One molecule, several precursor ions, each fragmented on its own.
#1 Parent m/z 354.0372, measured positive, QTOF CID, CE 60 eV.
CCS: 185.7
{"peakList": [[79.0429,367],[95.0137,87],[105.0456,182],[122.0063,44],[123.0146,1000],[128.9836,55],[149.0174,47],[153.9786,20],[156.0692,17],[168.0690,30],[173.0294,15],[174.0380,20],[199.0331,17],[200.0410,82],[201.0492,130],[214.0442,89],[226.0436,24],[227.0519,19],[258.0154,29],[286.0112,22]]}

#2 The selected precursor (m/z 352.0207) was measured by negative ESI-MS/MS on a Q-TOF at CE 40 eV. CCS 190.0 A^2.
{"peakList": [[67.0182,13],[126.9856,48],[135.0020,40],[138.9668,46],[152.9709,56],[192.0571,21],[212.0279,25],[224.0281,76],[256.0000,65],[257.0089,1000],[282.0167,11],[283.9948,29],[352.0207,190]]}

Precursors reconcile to 353.0299 from 354.0372 as [M+H]+; 353.0280 from 352.0207 as [M-H]-.
Formula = C17H11N3O2S2
Fragments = from the [M+H]+ precursor, 149.0174 C7H5N2S+, 95.0137 C5H3O2+, 79.0429 C5H5N+
Smiles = O=C(Nc1sc(-c2cccnc2)nc1-c1cccs1)c1ccco1
